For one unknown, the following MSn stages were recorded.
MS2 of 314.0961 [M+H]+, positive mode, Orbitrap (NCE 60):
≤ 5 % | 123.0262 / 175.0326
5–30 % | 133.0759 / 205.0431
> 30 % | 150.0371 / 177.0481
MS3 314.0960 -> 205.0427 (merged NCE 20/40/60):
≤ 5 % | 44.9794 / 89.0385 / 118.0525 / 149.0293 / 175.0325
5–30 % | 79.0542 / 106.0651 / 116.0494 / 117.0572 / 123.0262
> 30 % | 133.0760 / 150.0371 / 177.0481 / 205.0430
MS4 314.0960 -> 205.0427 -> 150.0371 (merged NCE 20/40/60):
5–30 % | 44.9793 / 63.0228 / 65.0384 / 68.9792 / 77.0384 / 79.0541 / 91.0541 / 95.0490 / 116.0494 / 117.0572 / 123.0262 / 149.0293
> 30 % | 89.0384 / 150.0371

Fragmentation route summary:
C16H16N3O2S+ -(C6H7NO)-> C10H9N2OS+ -(C2HNO)-> C8H8NS+
{"formula": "C16H15N3O2S", "smiles": "c12c(C)cc(C)nc1sc(C(=O)Nc1cccc(O)c1)c2N"}
